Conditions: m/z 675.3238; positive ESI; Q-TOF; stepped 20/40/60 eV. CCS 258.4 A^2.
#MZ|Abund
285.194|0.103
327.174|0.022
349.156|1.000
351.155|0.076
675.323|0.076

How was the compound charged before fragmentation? [2M+Na]+
Neutral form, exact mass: 326.1664
Empirical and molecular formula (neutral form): C16H26N2O3S
Ring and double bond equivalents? 5
Groups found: amide, sulfonamide
Deduced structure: CN(C(=O)CN1C2CC3CCC2(CS1(=O)=O)C3(C)C)C1CC1
